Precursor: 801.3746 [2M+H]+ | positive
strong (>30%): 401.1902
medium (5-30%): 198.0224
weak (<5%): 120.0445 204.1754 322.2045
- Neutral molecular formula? C22H28N2O3S
- Main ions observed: 204.1754 C14H22N+, 198.0224 C8H8NO3S+
- Structure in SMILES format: Cc1ccc(CCC2CCN(C(=O)c3ccc(NS(C)(=O)=O)cc3)CC2)cc1
- Instrument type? Bruker timsTOF Pro 2
- Energy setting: 60 eV
- CCS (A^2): 289.1
